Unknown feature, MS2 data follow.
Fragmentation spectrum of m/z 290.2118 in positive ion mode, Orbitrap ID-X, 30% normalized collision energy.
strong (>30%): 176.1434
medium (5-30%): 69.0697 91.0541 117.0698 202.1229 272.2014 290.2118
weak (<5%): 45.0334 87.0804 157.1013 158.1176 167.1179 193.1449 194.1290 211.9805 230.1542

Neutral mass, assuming [M+H]+: 290.2118 - 1.0073 = 289.2045 Da.
5 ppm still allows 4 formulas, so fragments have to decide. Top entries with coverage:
C11H27N7S -1.2 ppm, 8%
C18H27NO2 +1.2 ppm, 94%
C15H28FNO3 -2.8 ppm, 12%
C13H28ClN5 +4.1 ppm, 18%
Only C18H27NO2 explains m/z 272.2014, assigning it to C18H26NO+; C13H28ClN5 does not.
best_formula=C18H27NO2 ppm_error=+1.2 rdbe=6
Interpreting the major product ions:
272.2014 C18H26NO+, loss of water (H2O)
202.1229 C13H16NO+, loss of C5H12O
176.1434 C12H18N+, loss of C6H10O2
91.0541 C7H7+, loss of C11H21NO2; benzyl/tropylium
69.0697 C5H9+, loss of C13H19NO2
Likely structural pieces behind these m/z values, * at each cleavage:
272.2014 *C(CC(=O)N1CCC(Cc2ccccc2)CC1)C(C)C
202.1229 *C(=O)N1CCC(Cc2ccccc2)CC1
176.1434 *N1CCC(Cc2ccccc2)CC1
91.0541 *Cc1ccccc1
Match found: C18H27NO2 / N1(C(=O)CC(O)C(C)C)CCC(Cc2ccccc2)CC1
